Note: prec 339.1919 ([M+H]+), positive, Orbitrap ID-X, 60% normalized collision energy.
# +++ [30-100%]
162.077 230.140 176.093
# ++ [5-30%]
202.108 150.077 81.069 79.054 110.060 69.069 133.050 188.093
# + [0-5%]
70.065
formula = C18H22N6O
groups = aniline nitrogen, pyridine, piperidine, pyrazole, pyrimidine
smiles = n1(C)ncc2c(N3CCC(COc4ncccc4C)CC3)ncnc21
